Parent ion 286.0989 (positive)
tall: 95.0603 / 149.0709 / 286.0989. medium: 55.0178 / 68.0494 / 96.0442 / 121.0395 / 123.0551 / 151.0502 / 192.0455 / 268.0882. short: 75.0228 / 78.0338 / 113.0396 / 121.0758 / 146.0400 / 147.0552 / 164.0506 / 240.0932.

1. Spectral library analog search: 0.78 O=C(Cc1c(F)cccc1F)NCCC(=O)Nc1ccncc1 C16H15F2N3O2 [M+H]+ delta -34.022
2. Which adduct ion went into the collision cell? [M+H]+
3. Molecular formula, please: C15H12FN3O2
4. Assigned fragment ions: 268.0882 C15H11FN3O+; 192.0455 C10H7FNO2+; 151.0502 C7H7N2O2+; 149.0709 C8H9N2O+; 123.0551 C6H7N2O+; 121.0395 C6H5N2O+; 95.0603 C5H7N2+; 55.0178 C3H3O+
5. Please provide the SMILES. O=C(Nc1cccnc1)C1CC(c2ccc(F)cc2)=NO1
6. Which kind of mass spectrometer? Orbitrap ID-X, MSn scans merged into one pseudo-MS2
7. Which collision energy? stepped or merged NCE 20/30/40/60
